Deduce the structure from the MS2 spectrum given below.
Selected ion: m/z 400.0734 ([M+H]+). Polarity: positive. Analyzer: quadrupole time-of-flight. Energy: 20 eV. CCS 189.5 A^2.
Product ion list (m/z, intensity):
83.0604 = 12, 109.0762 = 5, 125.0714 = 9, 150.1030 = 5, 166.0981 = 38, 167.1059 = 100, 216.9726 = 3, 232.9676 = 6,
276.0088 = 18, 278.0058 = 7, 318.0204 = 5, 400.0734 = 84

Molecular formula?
C16H18ClN3O5S
Inferred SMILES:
Cn1cc(C2CN(S(=O)(=O)c3cc4c(cc3Cl)OCCO4)CCO2)cn1
